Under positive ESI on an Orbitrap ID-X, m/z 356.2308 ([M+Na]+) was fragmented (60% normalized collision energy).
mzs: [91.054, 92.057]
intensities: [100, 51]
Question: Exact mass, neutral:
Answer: 333.2416
Question: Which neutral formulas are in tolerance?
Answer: C19H31N3O2 (-0.1 ppm), C12H31N9S (-2.2 ppm), C14H32ClN7 (+2.4 ppm), C16H32FN3O3 (-3.6 ppm), C12H28FN9O (+4.5 ppm)
Question: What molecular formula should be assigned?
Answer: C19H31N3O2
Question: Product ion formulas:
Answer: 91.054 C7H7+
Question: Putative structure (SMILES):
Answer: CC(C)c1noc(C2(NC(=O)CCC3CCCC3)CCCCC2)n1
